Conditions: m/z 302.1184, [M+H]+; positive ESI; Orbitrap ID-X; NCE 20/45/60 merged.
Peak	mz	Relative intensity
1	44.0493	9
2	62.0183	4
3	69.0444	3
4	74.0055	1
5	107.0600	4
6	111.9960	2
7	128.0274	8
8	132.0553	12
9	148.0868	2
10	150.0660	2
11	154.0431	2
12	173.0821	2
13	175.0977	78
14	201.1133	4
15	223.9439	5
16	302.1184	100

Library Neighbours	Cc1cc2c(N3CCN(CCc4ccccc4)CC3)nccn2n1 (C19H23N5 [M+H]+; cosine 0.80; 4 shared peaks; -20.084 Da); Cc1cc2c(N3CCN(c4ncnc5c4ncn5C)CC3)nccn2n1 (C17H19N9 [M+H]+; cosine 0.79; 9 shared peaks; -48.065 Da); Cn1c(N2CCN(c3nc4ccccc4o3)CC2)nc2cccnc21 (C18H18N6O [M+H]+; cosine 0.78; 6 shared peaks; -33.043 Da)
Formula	C13H15N7S
Smiles	Cn1ccc2c(N3CCN(c4cnsn4)CC3)ncnc21
